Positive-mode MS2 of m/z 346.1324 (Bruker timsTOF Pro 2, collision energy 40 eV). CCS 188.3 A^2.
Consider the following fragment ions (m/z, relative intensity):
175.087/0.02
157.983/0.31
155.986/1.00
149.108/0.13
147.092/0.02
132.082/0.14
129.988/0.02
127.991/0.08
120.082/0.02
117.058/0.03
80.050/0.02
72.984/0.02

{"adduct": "[M+H]+", "formula": "C18H20ClN3O2", "groups": "amide, pyridine, pyrrolidine, aryl chloride", "smiles": "c1c(C(=O)N2CCCC2c2ccccn2)cnc(OC(C)C)c1Cl"}
